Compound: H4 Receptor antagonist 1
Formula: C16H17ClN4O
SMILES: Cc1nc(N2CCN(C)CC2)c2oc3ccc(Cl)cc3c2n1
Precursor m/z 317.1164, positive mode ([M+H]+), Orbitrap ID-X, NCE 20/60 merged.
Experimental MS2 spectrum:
42.0338;0.06 <C2H4N+>
58.0650;0.07 <C3H8N+>
84.0807;0.10 <C5H10N+>
192.0214;0.07
193.0167;0.04
217.0167;0.65 <C11H6ClN2O+>
219.0325;0.34 <C11H8ClN2O+>
220.0278;0.05
232.0404;0.04
233.0482;0.20
260.0589;0.85 <C13H11ClN3O+>
317.1163;1.00 <C16H18ClN4O+>
